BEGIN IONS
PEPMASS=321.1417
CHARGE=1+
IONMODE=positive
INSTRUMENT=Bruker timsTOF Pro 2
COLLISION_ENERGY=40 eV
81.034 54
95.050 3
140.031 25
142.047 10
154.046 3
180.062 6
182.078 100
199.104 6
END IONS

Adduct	[M+H]+
Neutral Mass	320.1336
Precursor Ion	C17H19F2N2O2+
Fragments	199.104 C10H13F2N2+; 182.078 C10H10F2N+; 142.047 C7H6F2N+; 140.031 C7H4F2N+; 81.034 C5H5O+
Formula	C17H18F2N2O2
Groups	amide; aniline nitrogen; benzene ring; pyrrolidine; furan; aryl fluoride
Name	N-[1-(2,4-difluorophenyl)pyrrolidin-3-yl]-3-(furan-2-yl)propanamide
Smiles	O=C(CCc1ccco1)NC1CCN(c2ccc(F)cc2F)C1
